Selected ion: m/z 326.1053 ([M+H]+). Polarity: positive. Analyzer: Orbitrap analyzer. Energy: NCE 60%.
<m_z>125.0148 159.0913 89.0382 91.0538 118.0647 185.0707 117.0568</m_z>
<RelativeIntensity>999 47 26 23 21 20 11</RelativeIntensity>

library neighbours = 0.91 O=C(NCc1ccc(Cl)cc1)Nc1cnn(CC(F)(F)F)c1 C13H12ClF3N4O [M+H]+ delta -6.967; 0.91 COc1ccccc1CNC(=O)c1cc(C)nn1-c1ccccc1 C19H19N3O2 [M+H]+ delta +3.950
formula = C18H16ClN3O
fragments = 159.0913 C10H11N2+; 125.0148 C7H6Cl+
groups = amide, benzene ring, pyrazole, aryl chloride
name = N-[(4-CHLOROPHENYL)METHYL]-3-METHYL-1-PHENYL-1H-PYRAZOLE-5-CARBOXAMIDE
smiles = Cc1cc(C(=O)NCc2ccc(Cl)cc2)n(-c2ccccc2)n1
